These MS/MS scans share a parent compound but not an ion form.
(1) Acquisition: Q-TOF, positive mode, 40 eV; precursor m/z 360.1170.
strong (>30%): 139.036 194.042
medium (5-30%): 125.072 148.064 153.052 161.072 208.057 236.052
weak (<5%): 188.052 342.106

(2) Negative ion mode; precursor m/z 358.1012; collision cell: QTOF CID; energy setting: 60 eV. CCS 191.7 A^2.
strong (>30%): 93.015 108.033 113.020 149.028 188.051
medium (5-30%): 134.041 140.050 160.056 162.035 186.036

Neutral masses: 359.1097 from 360.1170 as [M+H]+; 359.1085 from 358.1012 as [M-H]-.
Formula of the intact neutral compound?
C18H15F2N3O3
Annotate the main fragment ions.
from the [M-H]- precursor, 188.051 C11H7FNO-, 160.056 C10H7FN-, 113.020 C6H3F2-, 108.033 C5H4N2O-, 93.015 C6H2F-
2D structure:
o1c(-c2c(F)cccc2F)cnc1CCC(=O)Nc1ccc(=O)n(C)c1
